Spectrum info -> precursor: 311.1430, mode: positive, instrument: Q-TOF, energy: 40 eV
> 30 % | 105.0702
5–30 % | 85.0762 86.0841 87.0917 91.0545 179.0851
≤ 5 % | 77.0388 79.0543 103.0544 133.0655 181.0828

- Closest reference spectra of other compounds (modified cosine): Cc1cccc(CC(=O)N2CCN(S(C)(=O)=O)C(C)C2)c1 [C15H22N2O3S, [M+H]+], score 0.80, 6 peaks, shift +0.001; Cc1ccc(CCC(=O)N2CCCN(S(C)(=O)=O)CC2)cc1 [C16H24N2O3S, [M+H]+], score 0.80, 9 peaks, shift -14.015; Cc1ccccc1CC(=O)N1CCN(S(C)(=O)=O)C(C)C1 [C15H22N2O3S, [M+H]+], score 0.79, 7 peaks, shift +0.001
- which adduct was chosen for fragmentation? [M+H]+
- So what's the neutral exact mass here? 310.1351
- Suggest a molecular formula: C15H22N2O3S
- Annotated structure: c1ccccc1CCC(=O)N1CCN(S(=O)(=O)CC)CC1
